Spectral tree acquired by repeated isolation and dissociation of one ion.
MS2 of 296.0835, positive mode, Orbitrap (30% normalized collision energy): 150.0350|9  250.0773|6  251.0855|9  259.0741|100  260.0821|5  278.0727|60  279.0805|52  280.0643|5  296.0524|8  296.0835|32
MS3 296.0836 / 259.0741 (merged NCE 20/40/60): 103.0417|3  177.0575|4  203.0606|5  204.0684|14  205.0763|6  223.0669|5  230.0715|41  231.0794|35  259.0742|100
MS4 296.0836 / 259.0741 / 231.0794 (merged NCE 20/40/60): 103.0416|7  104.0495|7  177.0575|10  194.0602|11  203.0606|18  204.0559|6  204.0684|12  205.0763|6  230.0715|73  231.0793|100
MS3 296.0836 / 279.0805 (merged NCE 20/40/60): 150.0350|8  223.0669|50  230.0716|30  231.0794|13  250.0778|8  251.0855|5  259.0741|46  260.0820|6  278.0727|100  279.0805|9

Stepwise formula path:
C16H11FN3O2+, minus FH2O gives C16H9N3O+, minus CO gives C15H9N3+
C16H11FN3O2+, minus HO gives C16H10FN3O+
{"adduct": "[M+H]+", "formula": "C16H10FN3O2", "smiles": "O=Nc1c(-c2c(O)[nH]c3ccc(F)cc23)[nH]c2ccccc12", "name": "5'-fluoroindirubinoxime"}
